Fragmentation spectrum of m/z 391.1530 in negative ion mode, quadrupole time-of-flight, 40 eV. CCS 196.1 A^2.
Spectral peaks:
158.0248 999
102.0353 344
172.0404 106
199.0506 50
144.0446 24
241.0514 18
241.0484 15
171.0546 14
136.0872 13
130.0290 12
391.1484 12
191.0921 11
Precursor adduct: [M-H]-. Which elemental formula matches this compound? C20H20N6O3. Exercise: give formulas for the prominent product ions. 199.0506 C11H7N2O2-. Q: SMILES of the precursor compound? Cc1noc2nc(-c3ccco3)cc(C(=O)NCc3nnc4n3CCCCC4)c12.
